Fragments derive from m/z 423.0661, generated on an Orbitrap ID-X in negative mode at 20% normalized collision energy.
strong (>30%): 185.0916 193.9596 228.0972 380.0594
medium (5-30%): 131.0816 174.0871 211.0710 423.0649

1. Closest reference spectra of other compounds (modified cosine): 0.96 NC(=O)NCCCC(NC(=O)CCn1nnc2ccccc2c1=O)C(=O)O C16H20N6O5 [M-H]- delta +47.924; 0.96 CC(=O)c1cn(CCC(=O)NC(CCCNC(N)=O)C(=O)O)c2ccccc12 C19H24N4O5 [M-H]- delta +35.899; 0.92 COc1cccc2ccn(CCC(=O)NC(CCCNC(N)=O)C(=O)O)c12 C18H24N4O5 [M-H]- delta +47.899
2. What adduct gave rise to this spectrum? [M-H]-
3. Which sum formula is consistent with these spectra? C17H21BrN4O4
4. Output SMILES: c1cn(CCC(=O)NC(CCCNC(N)=O)C(=O)O)c2cccc(Br)c12
5. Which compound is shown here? EiM08-12025
